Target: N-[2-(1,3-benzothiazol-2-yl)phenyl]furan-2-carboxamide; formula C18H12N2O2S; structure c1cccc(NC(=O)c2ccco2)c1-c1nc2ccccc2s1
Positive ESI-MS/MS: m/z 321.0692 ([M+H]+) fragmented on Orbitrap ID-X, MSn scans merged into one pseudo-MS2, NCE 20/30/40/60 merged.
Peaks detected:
65.038:4 67.018:4[C4H3O+] 95.013:100[C5H3O2+] 109.010:30 139.054:4 165.023:2 183.026:10 193.018:2 201.037:4 209.029:22[C13H7NS+] 210.037:13[C13H8NS+] 211.032:7 253.043:48[C14H9N2OS+] 274.056:3[C17H10N2S+] 303.059:78[C18H11N2OS+] 321.069:56[C18H13N2O2S+]
